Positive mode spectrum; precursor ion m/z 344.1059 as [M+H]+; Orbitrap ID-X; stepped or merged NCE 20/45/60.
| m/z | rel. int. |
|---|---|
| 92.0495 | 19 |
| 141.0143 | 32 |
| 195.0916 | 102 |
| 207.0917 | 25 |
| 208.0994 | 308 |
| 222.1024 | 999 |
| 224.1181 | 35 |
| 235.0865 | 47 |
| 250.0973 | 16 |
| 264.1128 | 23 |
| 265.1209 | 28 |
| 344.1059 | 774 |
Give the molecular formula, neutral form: C17H17N3O3S. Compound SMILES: CS(=O)(=O)CC(=O)NCc1ccc(-n2cnc3ccccc32)cc1.
